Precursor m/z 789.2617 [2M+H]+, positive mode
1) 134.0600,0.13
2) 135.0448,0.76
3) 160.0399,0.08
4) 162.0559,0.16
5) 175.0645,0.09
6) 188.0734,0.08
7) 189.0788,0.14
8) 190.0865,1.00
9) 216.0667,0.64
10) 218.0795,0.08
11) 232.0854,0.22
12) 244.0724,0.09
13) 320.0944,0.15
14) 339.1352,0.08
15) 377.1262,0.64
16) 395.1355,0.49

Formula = C20H18N4O5
Precursor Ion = C40H37N8O10+
Smiles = Cc1c(C(=O)NCc2cccc(C(=O)O)c2)nnn1-c1ccc2c(c1)OCCO2
Instrument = Bruker timsTOF Pro 2
Collision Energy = 60 eV
Ccs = 280.0
